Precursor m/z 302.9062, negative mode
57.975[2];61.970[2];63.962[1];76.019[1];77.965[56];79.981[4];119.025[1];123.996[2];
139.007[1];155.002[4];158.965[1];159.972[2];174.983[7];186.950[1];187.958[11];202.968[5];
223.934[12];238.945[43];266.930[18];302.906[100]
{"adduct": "[M-H]-", "neutral_mass": "303.9146", "candidate_formulas": "C9H2Cl2F4OS (-1.6 ppm), C5H9Cl2F2O2PS2 (+2.7 ppm), C6H6Cl2N2O4S2 (-3.7 ppm); 10 CHNOPSFCl formulas within 5 ppm", "formula": "C6H6Cl2N2O4S2", "neutral_losses": "ClH (hydrogen chloride) to 266.930", "class": "Benzenesulfonamides", "groups": "sulfonamide, benzene ring, aryl chloride", "smiles": "NS(=O)(=O)c1cc(Cl)c(Cl)c(S(N)(=O)=O)c1", "name": "dichlorphenamide", "instrument": "Orbitrap ID-X, MSn scans merged into one pseudo-MS2", "collision_energy": "NCE 20/30/40/60 merged"}
